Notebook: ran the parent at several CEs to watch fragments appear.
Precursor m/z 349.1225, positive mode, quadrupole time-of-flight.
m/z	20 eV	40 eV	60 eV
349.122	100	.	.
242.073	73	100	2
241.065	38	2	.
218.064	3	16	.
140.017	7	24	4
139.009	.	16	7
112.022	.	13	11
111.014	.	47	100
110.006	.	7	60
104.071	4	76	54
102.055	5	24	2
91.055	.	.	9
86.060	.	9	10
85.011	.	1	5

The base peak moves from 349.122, C17H21N2O4S+, at the lowest energy to 111.014, C5H5NS+, at the highest.
ADDUCT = [M+H]+
FRAGMENTS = 242.073 C10H14N2O3S+, 241.065 C10H13N2O3S+, 218.064 C12H12NOS+, 140.017 C6H6NOS+, 139.009 C6H5NOS+, 112.022 C5H6NS+, 111.014 C5H5NS+, 110.006 C5H4NS+
FORMULA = C17H20N2O4S
SMILES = c1cc(C)ccc1OCc1nc(CC(=O)N2CC(O)C(O)C2)cs1
NAME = 1-(3,4-dihydroxypyrrolidin-1-yl)-2-{2-[(4-methylphenoxy)methyl]-1,3-thiazol-4-yl}ethan-1-one
